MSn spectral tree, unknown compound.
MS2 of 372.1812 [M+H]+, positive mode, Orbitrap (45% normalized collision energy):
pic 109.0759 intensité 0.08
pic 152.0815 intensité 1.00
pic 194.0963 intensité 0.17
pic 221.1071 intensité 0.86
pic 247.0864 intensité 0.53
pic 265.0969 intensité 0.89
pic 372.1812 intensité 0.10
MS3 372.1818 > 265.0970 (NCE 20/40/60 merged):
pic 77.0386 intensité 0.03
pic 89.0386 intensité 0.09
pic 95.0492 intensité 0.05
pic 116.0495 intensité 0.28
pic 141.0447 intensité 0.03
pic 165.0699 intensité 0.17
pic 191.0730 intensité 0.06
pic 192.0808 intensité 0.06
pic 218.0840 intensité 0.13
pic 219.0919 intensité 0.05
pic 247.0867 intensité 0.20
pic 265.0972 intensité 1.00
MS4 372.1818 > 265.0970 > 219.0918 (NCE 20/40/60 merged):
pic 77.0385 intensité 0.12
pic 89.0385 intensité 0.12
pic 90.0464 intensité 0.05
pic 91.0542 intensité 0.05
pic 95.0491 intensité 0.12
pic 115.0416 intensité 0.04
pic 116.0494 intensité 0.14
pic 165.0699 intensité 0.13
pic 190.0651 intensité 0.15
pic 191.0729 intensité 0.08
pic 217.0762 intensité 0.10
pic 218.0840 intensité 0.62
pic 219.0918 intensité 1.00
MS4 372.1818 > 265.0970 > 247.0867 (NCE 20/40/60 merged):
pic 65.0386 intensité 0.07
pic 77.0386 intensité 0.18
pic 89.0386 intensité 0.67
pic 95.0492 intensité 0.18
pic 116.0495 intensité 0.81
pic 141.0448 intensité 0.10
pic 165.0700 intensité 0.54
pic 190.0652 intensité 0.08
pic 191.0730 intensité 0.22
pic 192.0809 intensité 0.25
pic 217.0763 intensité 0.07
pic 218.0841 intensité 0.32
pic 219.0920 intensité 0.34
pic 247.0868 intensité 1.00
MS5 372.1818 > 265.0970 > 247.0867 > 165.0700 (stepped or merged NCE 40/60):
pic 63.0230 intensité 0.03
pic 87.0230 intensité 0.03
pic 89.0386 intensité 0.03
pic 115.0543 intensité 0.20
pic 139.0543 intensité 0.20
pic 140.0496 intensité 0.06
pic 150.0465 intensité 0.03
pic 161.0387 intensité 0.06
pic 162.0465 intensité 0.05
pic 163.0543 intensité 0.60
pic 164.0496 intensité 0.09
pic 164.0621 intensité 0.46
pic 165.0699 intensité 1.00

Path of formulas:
C22H22N5O+ -(C8H11)-> C14H11N5O+ -(H2O)-> C14H9N5+
Molecular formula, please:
C22H21N5O
Propose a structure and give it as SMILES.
Cn1cnc(CC)c1NC(=O)c1cc(-c2ccccc2)n(-c2ccccc2)n1
